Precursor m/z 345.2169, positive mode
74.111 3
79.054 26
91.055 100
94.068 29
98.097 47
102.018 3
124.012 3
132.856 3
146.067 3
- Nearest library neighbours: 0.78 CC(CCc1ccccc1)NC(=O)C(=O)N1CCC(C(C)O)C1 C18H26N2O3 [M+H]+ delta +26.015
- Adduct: [M+H]+
- Formula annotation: C20H28N2O3
- Composition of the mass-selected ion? C20H29N2O3+
- Major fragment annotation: 98.097 C6H12N+, 91.055 C7H7+, 79.054 C6H7+
- Telltale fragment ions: 91.055 = benzyl/tropylium
- Connectivity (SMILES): C1(CNC(C)=O)CCN(C(=O)C2CC(OCc3ccccc3)C2)CC1
- Instrument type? Bruker timsTOF Pro 2
- Collision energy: 60 eV
- CCS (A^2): 188.1
